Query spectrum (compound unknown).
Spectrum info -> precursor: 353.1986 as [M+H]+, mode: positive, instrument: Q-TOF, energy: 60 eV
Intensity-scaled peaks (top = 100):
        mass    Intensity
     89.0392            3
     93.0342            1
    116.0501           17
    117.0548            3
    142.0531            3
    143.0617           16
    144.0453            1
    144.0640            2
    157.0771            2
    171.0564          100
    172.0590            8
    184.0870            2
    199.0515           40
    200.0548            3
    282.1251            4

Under [M+H]+, neutral M equals 353.1986 - 1.0073 = 352.1913 Da.
Considering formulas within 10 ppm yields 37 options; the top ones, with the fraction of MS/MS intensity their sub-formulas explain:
C12H29ClN8S -3.2 ppm, 50%
C11H26FN8O2P +3.7 ppm, 86%
C20H24N4O2 +4.0 ppm, 91%
C15H25ClN8 +6.4 ppm, 72%
C13H21FN10O +8.3 ppm, 71%
C20H24N4O2 (+4.0 ppm, RDBE 11) gives the best fit to the product ions.
Fragment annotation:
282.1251 C16H16N3O2+, loss of pyrrolidine (C4H9N)
199.0515 C11H7N2O2+, loss of C9H18N2
171.0564 C10H7N2O+, loss of C10H18N2O
143.0617 C9H7N2+, loss of C11H18N2O2
116.0501 C8H6N+, loss of C12H19N3O2
The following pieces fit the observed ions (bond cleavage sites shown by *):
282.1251 *CC1CCCN1C(=O)c1cccc(Oc2cnccn2)c1
199.0515 *C(=O)c1cccc(Oc2cnccn2)c1
171.0564 *c1cccc(Oc2cnccn2)c1
The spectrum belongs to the C20H24N4O2 compound O=C(c1cccc(Oc2cnccn2)c1)N1CCCC1CN1CCCC1.
